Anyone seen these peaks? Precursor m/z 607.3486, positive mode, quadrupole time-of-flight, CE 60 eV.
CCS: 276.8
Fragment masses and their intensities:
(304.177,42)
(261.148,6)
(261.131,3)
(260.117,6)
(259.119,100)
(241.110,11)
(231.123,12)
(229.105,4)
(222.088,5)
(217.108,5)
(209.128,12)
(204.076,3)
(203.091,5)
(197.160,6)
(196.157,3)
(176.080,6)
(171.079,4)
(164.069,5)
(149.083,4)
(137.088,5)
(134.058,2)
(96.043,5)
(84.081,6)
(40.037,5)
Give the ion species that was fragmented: [2M+H]+. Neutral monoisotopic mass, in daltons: 303.1695. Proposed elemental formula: C15H21N5O2. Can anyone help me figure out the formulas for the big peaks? 304.177 C15H22N5O2+, 259.119 C13H15N4O2+, 231.123 C12H15N4O+. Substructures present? amide; tertiary amine; furan. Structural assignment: Cc1nnc2n1CC(CN(C)C)N(C(=O)Cc1ccoc1)C2.
